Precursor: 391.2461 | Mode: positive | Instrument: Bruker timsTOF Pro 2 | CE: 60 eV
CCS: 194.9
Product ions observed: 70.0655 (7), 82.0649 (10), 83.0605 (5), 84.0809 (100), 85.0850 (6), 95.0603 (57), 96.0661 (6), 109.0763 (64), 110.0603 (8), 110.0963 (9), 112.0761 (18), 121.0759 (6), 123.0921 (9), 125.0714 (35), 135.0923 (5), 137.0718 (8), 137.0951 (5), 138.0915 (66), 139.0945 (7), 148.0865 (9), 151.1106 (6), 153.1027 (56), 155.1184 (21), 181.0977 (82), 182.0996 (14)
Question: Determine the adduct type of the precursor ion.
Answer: [M+H]+
Question: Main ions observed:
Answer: 181.0977 C9H13N2O2+, 155.1184 C8H15N2O+, 153.1027 C8H13N2O+, 138.0915 C8H12NO+, 125.0714 C6H9N2O+, 109.0763 C6H9N2+, 95.0603 C5H7N2+, 84.0809 C5H10N+
Question: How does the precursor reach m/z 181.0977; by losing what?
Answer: C10H18N4O
Question: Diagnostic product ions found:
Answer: 84.0809 = tetrahydropyridinium (piperidine type)
Question: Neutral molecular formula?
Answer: C19H30N6O3
Question: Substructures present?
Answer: lactam; tertiary amine; urea; piperidine; morpholine; pyrazole
Question: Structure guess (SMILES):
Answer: CN1CCOC(CNC(=O)NC2CC3CCCCN3C2=O)C1c1cnn(C)c1
